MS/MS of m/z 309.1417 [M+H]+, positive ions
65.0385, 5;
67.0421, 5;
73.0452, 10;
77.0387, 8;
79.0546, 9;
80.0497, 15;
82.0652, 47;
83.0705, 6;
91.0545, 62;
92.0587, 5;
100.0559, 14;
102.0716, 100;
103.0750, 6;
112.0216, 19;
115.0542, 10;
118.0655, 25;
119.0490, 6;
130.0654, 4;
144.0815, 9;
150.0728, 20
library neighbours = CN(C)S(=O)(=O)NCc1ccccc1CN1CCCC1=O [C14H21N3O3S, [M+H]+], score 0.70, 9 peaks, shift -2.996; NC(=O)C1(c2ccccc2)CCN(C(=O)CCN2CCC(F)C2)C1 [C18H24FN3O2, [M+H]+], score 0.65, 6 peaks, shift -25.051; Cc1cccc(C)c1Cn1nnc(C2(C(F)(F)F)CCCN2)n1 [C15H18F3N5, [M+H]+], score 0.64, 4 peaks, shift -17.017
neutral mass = 308.1336
formula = C16H18F2N2O2
precursor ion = C16H19F2N2O2+
diagnostic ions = 77.0387 = phenyl
smiles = Cc1ccc(-c2cc(CN3CCC(OC(F)F)C3)on2)cc1
instrument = Bruker timsTOF Pro 2
collision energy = 60 eV
ccs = 177.9
